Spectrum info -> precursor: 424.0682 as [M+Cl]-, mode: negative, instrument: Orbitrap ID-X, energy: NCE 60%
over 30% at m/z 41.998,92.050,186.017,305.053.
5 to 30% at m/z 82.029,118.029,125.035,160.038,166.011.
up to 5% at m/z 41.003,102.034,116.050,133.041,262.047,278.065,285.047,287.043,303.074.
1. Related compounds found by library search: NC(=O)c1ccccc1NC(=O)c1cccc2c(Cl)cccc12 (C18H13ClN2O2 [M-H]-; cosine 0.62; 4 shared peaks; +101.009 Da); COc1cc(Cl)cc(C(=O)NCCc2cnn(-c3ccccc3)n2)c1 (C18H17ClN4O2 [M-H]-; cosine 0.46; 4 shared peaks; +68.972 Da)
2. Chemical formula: C19H14F3N3O3
3. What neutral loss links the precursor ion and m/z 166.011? C11H12ClFN2O2
4. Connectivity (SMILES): Cc1cc(C(=O)Nc2cccc(C(=O)Nc3cccc(C(F)(F)F)c3)c2)on1
